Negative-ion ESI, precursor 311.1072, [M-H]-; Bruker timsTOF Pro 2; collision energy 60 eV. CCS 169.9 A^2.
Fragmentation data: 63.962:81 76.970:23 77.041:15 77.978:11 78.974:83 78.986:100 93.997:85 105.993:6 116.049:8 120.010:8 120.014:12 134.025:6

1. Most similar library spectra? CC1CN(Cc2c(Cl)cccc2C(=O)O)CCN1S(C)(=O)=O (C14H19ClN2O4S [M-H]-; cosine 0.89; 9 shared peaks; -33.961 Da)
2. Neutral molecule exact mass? 312.1144
3. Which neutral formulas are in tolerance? C14H20N2O4S (+0.3 ppm), C20H15F3 (+6.1 ppm), C10H20N2O9 (-7.7 ppm); 51 CHNOPSFCl formulas within 10 ppm
4. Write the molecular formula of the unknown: C14H20N2O4S
5. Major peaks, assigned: 93.997 CH4NO2S-; 78.986 CH3O2S-; 78.974 HNO2S-
6. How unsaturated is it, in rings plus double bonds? 6
7. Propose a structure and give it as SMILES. CC1CN(Cc2ccccc2C(=O)O)CCN1S(C)(=O)=O
